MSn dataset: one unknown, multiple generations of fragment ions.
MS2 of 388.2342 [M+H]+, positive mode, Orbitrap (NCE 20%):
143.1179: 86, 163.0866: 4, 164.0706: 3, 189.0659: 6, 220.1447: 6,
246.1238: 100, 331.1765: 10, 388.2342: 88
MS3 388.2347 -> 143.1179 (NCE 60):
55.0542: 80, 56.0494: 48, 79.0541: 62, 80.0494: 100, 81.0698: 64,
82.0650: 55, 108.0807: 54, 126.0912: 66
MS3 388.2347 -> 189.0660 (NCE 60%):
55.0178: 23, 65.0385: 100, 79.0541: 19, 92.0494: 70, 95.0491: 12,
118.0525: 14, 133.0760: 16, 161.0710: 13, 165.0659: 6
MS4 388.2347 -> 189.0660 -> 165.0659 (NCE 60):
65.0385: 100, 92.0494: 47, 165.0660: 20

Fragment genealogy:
C20H30N5O3+ -(C13H15N3O2)-> C7H15N2O+
C20H30N5O3+ -(C10H21N3O)-> C10H9N2O2+ -(C2)-> C8H9N2O2+
1. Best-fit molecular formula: C20H29N5O3
2. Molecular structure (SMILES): Cn1cncc1C1C(C(=O)N2CCCC(CC(N)=O)C2)CCC(=O)N1C1CC1
